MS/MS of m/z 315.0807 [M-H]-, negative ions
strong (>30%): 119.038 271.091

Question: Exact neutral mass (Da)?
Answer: 316.0882
Question: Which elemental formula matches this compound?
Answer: C16H16N2O3S
Question: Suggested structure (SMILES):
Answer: O=C(O)c1ccc(C(=O)NC2(c3nccs3)CCCC2)cc1
Question: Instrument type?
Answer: Bruker timsTOF Pro 2
Question: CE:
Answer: 40 eV
Question: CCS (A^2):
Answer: 195.8
